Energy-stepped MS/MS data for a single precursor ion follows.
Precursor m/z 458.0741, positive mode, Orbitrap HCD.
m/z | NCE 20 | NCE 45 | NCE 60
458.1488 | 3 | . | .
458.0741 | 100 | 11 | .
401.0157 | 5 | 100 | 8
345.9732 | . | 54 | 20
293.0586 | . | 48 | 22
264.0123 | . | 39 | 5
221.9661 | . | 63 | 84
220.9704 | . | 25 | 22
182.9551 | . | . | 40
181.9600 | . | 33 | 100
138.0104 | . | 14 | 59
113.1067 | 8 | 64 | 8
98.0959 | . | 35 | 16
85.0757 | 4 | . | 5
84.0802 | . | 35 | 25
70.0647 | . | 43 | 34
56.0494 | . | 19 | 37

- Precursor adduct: [M+H]+
- Fragment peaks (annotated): 401.0157 C18H15BrClN4+; 345.9732 C15H10BrClN3+; 293.0586 C16H10ClN4+; 113.1067 C6H13N2+; 98.0959 C6H12N+; 84.0802 C5H10N+; 70.0647 C4H8N+; 56.0494 C3H6N+
- What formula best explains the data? C21H21BrClN5
- Inferred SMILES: c1(-c2nnc(-c3ccc(Br)cc3)c(N3CC(C)NC(C)C3)n2)ccc(Cl)cc1
